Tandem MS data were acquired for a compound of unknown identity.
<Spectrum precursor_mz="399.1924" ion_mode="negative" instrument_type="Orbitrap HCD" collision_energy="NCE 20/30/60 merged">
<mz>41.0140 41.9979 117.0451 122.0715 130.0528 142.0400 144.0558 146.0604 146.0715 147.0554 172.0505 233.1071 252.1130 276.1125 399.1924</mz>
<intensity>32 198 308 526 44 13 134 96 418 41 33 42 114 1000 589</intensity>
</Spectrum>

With [M-H]- as the ion type, we get M = 399.1924 + 1.0073 = 400.1997.
The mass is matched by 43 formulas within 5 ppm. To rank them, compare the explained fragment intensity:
C23H24N6O -3.7 ppm, 100%
C15H28N8O3S -2.1 ppm, 96%
C15H25FN8O4 +3.5 ppm, 96%
C16H29N6O4P +2.2 ppm, 95%
Most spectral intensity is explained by C23H24N6O; it sits at -3.7 ppm with RDBE 15.
Working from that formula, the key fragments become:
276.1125 C17H14N3O-, loss of C6H9N3
252.1130 C15H14N3O-, loss of C8H9N3
146.0715 C8H8N3-, loss of C15H15N3O
144.0558 C8H6N3-, loss of C15H17N3O
122.0715 C6H8N3-, loss of C17H15N3O
117.0451 C7H5N2-, loss of C16H18N4O
41.9979 CNO-, loss of C22H23N5; cyanate
Annotated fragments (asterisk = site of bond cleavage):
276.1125 *C(Cc1ccccc1)C(=O)NCc1nc2ccccc2[nH]1
252.1130 *C(=O)C(Cc1ccccc1)Nc1nc(C)cc(C)n1
146.0715 *NCc1nc2ccccc2[nH]1
144.0558 *NCc1nc2ccccc2[nH]1
With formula C23H24N6O, the structure that explains the spectrum is Cc1cc(C)nc(NC(Cc2ccccc2)C(=O)NCc2nc3ccccc3[nH]2)n1.
